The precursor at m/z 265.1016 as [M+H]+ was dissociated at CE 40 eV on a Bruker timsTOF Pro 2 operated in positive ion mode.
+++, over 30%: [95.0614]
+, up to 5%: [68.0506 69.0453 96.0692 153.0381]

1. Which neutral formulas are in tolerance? C10H14F6O (-2.1 ppm), C7H15F3N2O5 (+3.9 ppm), C13H16N2O2S (+4.1 ppm), C5H12F4N6O2 (-5.5 ppm), C10H14F2N2O4 (+8.2 ppm); 25 CHNOPSFCl formulas within 10 ppm
2. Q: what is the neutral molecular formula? C13H16N2O2S
3. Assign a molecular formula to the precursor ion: C13H17N2O2S+
4. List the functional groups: sulfone, benzene ring, pyrazole
5. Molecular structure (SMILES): Cc1ccc(S(=O)(=O)CCc2cn[nH]c2)cc1C
